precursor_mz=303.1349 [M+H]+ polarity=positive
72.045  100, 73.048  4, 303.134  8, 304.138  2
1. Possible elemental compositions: C16H18N2O4 (+3.2 ppm), C14H23FN2S2 (-3.5 ppm), C11H24F2N2OS2 (-7.2 ppm); 40 CHNOPSFCl formulas within 10 ppm
2. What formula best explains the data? C16H18N2O4
3. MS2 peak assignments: 72.045 C3H6NO+
4. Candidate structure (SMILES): CN(C)C(=O)Oc1ccc2cccc(OC(=O)N(C)C)c2c1
5. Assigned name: 8-[(dimethylcarbamoyl)oxy]naphthalen-2-yl N,N-dimethylcarbamate
6. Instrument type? Bruker timsTOF Pro 2
7. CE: 20/40/60 eV combined
8. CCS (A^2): 166.2
